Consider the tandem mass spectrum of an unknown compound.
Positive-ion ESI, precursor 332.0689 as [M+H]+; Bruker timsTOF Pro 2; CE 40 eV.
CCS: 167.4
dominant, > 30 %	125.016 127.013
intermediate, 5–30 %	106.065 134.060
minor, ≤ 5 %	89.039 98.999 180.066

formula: C17H14ClNO4
smiles: N1(C(=O)Cc2ccccc2Cl)CC(C(=O)O)Oc2ccccc21
